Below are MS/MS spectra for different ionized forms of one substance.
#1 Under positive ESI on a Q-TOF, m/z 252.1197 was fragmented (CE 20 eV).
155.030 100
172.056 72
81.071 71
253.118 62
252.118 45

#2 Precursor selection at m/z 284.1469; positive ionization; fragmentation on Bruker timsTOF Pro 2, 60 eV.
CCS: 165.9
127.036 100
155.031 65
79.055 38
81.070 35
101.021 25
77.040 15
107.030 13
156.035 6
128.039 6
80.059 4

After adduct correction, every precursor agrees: 283.1386 from 252.1197 as [M+H-CH3OH]+, 283.1396 from 284.1469 as [M+H]+.
1. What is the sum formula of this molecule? C15H19F2NO2
2. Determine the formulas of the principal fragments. from the [M+H]+ precursor, 155.031 C8H5F2O+, 127.036 C7H5F2+, 107.030 C7H4F+, 81.070 C6H9+
3. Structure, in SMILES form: COC1CCC(NC(=O)c2cc(F)c(C)cc2F)CC1
